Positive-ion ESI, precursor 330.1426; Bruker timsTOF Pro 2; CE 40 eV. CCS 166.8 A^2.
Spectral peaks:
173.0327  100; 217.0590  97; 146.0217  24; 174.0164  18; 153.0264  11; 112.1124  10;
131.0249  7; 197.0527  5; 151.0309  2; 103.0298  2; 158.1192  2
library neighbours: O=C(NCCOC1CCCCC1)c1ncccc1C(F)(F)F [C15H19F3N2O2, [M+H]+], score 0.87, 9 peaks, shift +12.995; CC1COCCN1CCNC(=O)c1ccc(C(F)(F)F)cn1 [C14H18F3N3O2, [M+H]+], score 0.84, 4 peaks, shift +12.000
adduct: [M+H]+
formula: C15H18F3N3O2
fragments: 217.0590 C9H8F3N2O+, 174.0164 C7H3F3NO+, 173.0327 C7H4F3N2+, 153.0264 C7H3F2N2+, 146.0217 C6H3F3N+
smiles: CC(C)CC1C(=O)NCCN1C(=O)c1ncccc1C(F)(F)F
